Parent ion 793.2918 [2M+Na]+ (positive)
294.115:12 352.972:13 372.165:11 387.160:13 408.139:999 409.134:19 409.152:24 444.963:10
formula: C19H22F3NO4
precursor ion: C38H44F6N2NaO8+
instrument: Bruker timsTOF Pro 2
collision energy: 20/40/60 eV combined
ccs: 259.2
